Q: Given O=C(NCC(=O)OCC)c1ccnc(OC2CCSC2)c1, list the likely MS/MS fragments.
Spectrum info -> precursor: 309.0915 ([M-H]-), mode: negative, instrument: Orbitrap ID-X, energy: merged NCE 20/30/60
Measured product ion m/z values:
mz,relative abundance
263.0491,100
309.0909,50
177.0298,44
183.0806,38
132.0321,37
133.0399,19
219.0588,18
229.0610,7
94.0292,7
98.9956,7
93.0213,5
